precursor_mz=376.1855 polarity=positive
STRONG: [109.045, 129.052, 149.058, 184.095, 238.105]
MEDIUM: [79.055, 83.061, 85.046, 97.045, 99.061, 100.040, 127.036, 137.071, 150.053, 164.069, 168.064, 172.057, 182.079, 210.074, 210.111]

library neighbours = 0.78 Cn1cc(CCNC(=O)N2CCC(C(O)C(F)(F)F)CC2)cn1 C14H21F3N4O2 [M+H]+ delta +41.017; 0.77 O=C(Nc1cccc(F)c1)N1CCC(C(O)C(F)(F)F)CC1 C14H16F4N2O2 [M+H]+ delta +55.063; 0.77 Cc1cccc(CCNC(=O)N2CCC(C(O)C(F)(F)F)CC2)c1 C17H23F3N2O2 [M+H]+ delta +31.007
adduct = [M+H]+
formula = C17H24F3N3O3
smiles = O=C(CCc1nc(C2CCCC2)no1)N1CCC(C(O)C(F)(F)F)CC1
instrument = Bruker timsTOF Pro 2
collision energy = 60 eV
ccs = 192.0
